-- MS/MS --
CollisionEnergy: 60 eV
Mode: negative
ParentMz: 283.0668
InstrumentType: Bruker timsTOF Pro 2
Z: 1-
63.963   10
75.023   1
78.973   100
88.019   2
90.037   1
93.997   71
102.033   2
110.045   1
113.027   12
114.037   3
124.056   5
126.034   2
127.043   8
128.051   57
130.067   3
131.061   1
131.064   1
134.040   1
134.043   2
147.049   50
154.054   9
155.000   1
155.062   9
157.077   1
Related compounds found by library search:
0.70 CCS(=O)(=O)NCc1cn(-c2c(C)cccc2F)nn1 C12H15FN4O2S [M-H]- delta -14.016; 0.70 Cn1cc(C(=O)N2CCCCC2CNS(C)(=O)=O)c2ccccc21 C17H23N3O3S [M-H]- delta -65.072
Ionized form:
[M-H]-
So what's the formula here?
C11H13FN4O2S
Peak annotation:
154.054 C10H6N2-, 93.997 CH4NO2S-, 78.973 HNO2S-, 63.963 O2S-
Substructures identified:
sulfonamide; benzene ring; aryl fluoride
Give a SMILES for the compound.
Cc1cccc(F)c1-n1cc(CNS(C)(=O)=O)nn1
